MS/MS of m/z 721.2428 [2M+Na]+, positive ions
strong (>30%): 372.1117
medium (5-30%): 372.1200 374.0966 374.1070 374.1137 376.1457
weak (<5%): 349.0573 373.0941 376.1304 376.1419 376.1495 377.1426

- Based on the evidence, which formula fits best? C17H20FN3O2S
- How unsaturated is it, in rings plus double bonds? 9
- Instrument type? Bruker timsTOF Pro 2
- Energy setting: 40 eV
- CCS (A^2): 265.4
